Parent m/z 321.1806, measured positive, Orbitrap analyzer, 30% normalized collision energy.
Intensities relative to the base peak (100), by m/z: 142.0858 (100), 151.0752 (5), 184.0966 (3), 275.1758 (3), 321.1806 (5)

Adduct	[M+H]+
Formula	C17H24N2O4
Fragments	275.1758 C16H23N2O2+, 151.0752 C9H11O2+, 142.0858 C7H12NO2+
Smiles	CCOc1ccc(NC(=O)CC(C(=O)O)N2CCCCC2)cc1
